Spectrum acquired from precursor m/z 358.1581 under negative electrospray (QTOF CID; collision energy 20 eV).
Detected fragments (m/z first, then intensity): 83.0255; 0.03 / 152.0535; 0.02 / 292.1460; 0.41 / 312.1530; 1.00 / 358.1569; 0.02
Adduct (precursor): [M+HCOO]-
From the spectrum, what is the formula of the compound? C15H21F2N3O2
Candidate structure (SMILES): Fc1ccc(C(C)NC(=O)N2CC(O)C(N(C)C)C2)c(F)c1
Identified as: (3S,4S)-N-[(1R)-1-(2,4-difluorophenyl)ethyl]-3-(dimethylamino)-4-hydroxypyrrolidine-1-carboxamide
